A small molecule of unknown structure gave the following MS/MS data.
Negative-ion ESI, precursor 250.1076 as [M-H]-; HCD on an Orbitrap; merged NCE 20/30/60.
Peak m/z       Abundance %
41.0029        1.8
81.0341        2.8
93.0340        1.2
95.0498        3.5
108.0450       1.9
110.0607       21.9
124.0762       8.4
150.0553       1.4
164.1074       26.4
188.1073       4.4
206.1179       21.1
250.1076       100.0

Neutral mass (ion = [M-H]-): 250.1076 + 1.0073 = 251.1149 Da.
My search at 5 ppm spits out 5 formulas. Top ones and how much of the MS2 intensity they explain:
C8H18ClN5O2 -0.1 ppm, 40%
C7H18N5O3P +0.6 ppm, 73%
C14H18FNS +1.9 ppm, 0%
C11H19F2NOS -2.6 ppm, 72%
C13H17NO4 -3.5 ppm, 100%
Record: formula C13H17NO4; mass accuracy -3.5 ppm; RDBE 6; chosen by fragment support.
Here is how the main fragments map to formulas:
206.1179 C12H16NO2-, loss of carbon dioxide (CO2)
188.1073 C12H14NO-, loss of CH2O3
164.1074 C10H14NO-, loss of C3H2O3
124.0762 C7H10NO-, loss of C6H6O3
110.0607 C6H8NO-, loss of C7H8O3
Matched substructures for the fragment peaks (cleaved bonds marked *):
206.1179 *C1CCCCN1C(=O)c1oc(C)cc1C
Formula C13H17NO4 - structure Cc1cc(C)c(C(=O)N2CCCCC2C(=O)O)o1.
Caveat: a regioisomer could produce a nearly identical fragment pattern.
